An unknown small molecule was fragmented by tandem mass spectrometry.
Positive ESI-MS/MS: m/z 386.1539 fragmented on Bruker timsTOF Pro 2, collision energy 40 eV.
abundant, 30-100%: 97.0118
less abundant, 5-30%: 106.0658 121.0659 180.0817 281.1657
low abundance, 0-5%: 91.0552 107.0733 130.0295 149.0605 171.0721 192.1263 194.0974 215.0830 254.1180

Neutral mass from [M+H]+: 386.1539 - 1.0073 = 385.1466 Da.
With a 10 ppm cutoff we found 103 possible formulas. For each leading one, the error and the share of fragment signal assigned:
C11H25FN7O3PS +1.3 ppm, 100%
C17H24FN3O4S -1.4 ppm, 98%
C20H23N3O3S +1.6 ppm, 100%
C10H21F2N9O3S +2.6 ppm, 100%
Result: C20H23N3O3S (+1.6 ppm, RDBE 11). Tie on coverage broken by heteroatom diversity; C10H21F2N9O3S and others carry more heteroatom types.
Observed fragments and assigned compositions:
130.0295 C8H4NO+, loss of C12H20N2O2S
97.0118 C5H5S+, loss of C15H19N3O3
Substructures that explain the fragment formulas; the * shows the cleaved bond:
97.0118 *Cc1cccs1
Hence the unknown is C(COC)N(Cc1cccs1)C(=O)c1nn(CCC)c(=O)c2ccccc12, corresponding to C20H23N3O3S.
